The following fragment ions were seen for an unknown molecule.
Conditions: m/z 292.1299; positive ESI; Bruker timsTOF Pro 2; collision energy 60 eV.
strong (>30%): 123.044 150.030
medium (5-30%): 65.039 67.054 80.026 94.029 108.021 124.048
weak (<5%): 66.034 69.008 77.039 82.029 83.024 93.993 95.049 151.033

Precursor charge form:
[M+H]+
What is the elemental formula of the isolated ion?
C14H18N3O4+
Top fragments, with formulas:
150.030 C6H4N3O2+; 123.044 C7H7O2+; 108.021 C4H2N3O+; 94.029 C5H4NO+; 67.054 C5H7+; 66.034 C4H4N+; 65.039 C5H5+
State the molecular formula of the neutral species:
C14H17N3O4
Calc. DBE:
8
functional_groups:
ester; amide; furan; pyrazole
Report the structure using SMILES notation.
CCOC(=O)c1cn(C)nc1NC(=O)c1ccc(CC)o1
